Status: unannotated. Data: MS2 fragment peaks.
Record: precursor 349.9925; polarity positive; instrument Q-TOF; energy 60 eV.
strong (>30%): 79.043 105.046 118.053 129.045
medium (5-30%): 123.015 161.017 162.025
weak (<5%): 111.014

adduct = [M+H]+
formula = C15H9Cl2N3OS
smiles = O=C(Nc1ccc(Cl)cc1Cl)c1csc(-c2ccncc2)n1
